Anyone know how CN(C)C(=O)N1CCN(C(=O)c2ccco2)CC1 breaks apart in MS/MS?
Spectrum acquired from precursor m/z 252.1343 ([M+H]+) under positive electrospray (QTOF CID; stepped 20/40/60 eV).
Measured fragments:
72.044 60 C3H6NO+
95.013 100 C5H3O2+
139.050 9 C6H7N2O2+
164.071 2 C9H10NO2+
165.066 2 C8H9N2O2+
184.108 3 C8H14N3O2+
207.077 30 C10H11N2O3+
252.134 12 C12H18N3O3+
Collision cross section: 148.1
